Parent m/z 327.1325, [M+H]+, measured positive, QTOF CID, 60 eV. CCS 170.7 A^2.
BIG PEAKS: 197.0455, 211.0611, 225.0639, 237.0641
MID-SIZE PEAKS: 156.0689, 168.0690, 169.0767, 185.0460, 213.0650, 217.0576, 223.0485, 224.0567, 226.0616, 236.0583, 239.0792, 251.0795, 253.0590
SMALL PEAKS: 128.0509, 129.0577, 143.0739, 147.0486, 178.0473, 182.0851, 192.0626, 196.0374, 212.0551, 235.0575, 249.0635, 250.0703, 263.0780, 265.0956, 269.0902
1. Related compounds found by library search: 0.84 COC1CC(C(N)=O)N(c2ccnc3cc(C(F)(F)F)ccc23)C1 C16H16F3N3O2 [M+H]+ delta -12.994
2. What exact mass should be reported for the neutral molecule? 326.1242
3. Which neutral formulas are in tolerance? C16H17F3N2O2 (+3.1 ppm), C11H18N8O2S (-6.5 ppm), C11H24ClN4O3P (-6.8 ppm); 53 CHNOPSFCl formulas within 10 ppm
4. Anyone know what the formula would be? C16H17F3N2O2
5. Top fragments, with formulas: 239.0792 C12H10F3N2+; 237.0641 C12H8F3N2+; 225.0639 C11H8F3N2+; 224.0567 C11H7F3N2+; 197.0455 C10H6F3N+
6. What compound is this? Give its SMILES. COC1CC(CO)N(c2ccnc3cc(C(F)(F)F)ccc23)C1
